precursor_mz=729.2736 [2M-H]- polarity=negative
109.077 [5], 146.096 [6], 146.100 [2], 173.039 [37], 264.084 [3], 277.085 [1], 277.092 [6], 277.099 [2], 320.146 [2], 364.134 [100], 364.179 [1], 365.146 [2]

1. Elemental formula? C17H23N3O4S
2. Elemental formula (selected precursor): C34H45N6O8S2-
3. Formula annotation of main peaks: 364.134 C17H22N3O4S-; 173.039 C6H9N2O2S-; 146.096 C10H12N-
4. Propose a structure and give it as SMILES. O=S(=O)(Nc1ccc(CC(CC)C(=O)O)cc1)c1c(C)nn(C)c1C
5. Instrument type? Bruker timsTOF Pro 2
6. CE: 60 eV
7. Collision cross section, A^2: 252.2
